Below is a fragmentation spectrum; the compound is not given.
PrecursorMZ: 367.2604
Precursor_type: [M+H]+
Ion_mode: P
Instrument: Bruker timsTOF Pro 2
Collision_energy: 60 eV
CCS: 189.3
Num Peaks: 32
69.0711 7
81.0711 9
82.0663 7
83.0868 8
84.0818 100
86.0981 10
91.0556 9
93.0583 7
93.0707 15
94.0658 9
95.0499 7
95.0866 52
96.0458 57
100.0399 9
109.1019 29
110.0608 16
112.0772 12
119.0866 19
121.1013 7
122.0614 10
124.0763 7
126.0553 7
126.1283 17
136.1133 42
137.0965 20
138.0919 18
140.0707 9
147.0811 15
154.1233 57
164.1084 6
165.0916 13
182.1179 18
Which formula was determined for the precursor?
C20H35N2O4+
Which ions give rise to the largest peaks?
154.1233 C9H16NO+, 137.0965 C9H13O+, 136.1133 C9H14N+, 119.0866 C9H11+, 109.1019 C8H13+, 96.0458 C5H6NO+, 95.0866 C7H11+, 84.0818 C5H10N+
Propose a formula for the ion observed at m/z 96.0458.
C5H6NO+
Candidate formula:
C20H34N2O4
How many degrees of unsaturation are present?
5
Structural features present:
amide; lactam; piperidine
Inferred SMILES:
CC(C)CC1CC(C(=O)N2CCC(OCC3CCCO3)CC2)CC(=O)N1
Which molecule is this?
6-(2-methylpropyl)-4-{4-[(oxolan-2-yl)methoxy]piperidine-1-carbonyl}piperidin-2-one
